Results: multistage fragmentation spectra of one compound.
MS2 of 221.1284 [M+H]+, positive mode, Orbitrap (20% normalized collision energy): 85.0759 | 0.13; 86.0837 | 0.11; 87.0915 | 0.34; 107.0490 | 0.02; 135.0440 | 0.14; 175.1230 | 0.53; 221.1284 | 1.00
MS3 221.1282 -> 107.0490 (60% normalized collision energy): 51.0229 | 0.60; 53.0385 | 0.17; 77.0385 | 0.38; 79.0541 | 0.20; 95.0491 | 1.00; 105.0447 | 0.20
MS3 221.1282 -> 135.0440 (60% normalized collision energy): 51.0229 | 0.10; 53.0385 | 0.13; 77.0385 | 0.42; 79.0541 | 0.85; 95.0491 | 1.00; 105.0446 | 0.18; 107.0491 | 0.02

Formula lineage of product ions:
C12H17N2O2+ -(C5H10N2O)-> C7H7O+
C12H17N2O2+ -(C4H10N2)-> C8H7O2+
- Provide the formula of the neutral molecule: C12H16N2O2
- Compound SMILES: O=C(O)C(c1ccccc1)N1CCNCC1
